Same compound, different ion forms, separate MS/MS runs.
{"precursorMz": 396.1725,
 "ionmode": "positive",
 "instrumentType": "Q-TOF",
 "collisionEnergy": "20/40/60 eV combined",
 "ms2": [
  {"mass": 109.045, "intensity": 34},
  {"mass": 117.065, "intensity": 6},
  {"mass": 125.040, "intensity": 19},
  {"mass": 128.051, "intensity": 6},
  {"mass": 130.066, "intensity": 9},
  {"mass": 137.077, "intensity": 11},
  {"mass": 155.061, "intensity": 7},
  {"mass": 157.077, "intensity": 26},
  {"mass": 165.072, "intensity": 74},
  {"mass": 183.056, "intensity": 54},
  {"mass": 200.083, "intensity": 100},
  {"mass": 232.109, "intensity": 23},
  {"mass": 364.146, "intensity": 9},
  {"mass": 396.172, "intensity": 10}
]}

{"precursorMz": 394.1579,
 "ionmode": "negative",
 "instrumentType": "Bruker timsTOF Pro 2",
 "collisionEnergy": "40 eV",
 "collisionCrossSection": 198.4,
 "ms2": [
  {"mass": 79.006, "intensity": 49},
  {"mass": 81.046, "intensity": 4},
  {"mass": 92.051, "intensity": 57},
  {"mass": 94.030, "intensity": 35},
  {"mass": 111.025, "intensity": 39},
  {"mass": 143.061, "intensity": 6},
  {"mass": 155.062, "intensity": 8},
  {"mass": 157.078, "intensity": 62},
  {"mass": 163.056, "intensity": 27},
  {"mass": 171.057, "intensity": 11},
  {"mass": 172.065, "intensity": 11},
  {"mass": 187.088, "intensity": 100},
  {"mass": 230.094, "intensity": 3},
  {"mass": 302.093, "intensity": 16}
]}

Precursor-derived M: 395.1652 from 396.1725 as [M+H]+; 395.1652 from 394.1579 as [M-H]-.
formula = C22H22FN3O3
fragments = from the [M-H]- precursor, 187.088 C11H11N2O-; 163.056 C10H8FO-; 157.078 C10H9N2-; 111.025 C6H4FO-; 94.030 C5H4NO-
smiles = COCc1c(C(=O)NC2CCCOc3cc(F)ccc32)cnn1-c1ccccc1
